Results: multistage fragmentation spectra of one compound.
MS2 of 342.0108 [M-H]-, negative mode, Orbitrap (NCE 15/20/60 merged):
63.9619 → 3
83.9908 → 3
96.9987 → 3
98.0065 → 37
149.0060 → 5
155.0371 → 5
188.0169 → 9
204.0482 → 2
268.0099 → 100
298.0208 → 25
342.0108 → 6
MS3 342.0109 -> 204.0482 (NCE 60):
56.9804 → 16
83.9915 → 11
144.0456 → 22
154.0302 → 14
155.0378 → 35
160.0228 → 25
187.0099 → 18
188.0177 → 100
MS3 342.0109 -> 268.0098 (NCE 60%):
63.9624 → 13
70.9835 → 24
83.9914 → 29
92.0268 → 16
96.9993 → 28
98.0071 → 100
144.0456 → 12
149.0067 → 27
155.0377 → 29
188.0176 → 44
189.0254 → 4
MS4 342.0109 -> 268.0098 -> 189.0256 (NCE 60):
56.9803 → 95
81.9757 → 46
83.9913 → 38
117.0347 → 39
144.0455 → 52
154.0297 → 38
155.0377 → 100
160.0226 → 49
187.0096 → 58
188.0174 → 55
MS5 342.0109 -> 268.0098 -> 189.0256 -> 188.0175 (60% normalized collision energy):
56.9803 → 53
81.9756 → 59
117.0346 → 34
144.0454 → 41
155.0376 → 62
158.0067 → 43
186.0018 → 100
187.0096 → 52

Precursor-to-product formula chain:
C13H12NO6S2- -(C2H2O3)-> C11H10NO3S2-
Which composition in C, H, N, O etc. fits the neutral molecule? C13H13NO6S2
2D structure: C(=O)(O)c1cc(S(=O)(=O)Nc2ccsc2)cc(OC)c1OC
